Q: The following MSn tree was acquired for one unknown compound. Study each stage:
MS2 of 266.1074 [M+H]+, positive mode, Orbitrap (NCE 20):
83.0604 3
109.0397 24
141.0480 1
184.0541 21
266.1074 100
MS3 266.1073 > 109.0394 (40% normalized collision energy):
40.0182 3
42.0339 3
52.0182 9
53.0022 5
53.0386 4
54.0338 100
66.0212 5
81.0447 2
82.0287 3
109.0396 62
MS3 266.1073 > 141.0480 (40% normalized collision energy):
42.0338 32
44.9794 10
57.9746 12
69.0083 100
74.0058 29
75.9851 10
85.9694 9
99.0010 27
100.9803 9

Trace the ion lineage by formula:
C11H16N5OS+ -(C6H11N3S)-> C5H5N2O+
C11H16N5OS+ -(C5H7N3O)-> C6H9N2S+
Elemental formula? C11H15N5OS
Compound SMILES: CC(C)Cc1nnc(NC(=O)c2ccnn2C)s1
Known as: 1-methyl-N-[5-(2-methylpropyl)-1,3,4-thiadiazol-2-yl]-1H-pyrazole-5-carboxamide
